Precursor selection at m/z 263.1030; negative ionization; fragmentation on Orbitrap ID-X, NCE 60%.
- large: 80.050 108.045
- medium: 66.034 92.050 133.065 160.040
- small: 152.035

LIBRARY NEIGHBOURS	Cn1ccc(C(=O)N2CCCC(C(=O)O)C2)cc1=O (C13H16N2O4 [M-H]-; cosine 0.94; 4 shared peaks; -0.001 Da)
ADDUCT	[M-H]-
NEUTRAL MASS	264.1110
CANDIDATE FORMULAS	C8H17ClN6O2 (+0.5 ppm), C11H18F2N2OS (-1.9 ppm), C13H16N2O4 (-2.8 ppm), C13H22ClFS (-4.5 ppm), C12H19F2O2P (+4.6 ppm); 9 CHNOPSFCl formulas within 5 ppm
FORMULA	C13H16N2O4
SMILES	Cn1ccc(C(=O)N2CCC(C(=O)O)CC2)cc1=O
